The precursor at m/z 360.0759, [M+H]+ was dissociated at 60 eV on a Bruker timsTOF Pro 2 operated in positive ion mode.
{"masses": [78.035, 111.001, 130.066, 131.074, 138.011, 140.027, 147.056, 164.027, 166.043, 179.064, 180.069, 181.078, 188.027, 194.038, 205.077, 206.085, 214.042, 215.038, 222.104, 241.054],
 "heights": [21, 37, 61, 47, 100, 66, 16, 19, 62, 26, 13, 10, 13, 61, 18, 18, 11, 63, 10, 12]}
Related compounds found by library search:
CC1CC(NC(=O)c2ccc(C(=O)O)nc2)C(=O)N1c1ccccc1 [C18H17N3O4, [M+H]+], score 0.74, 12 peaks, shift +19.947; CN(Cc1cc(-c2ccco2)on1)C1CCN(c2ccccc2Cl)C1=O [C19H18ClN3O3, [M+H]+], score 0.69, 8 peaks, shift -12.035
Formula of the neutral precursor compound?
C17H14ClN3O4
Assigned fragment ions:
166.043 C9H9ClN+, 140.027 C7H7ClN+, 138.011 C7H5ClN+
Deduced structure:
O=C(NC1CCN(c2cccc(Cl)c2)C1=O)c1ccc(C(=O)O)nc1
